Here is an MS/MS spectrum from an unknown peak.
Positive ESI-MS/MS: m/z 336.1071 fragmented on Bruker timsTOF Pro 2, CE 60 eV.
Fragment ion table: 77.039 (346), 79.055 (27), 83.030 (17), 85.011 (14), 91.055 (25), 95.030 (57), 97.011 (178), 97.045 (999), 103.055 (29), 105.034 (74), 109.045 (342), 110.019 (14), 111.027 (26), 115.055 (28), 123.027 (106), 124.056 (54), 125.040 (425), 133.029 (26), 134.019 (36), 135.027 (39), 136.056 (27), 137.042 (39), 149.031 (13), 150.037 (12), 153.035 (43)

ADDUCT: [M+H]+
FORMULA: C17H18FNO3S
SMILES: O=C(O)C(c1ccccc1F)N1CC(CO)C(c2ccsc2)C1
NAME: 2-(2-fluorophenyl)-2-[(3S,4R)-3-(hydroxymethyl)-4-(thiophen-3-yl)pyrrolidin-1-yl]acetic acid
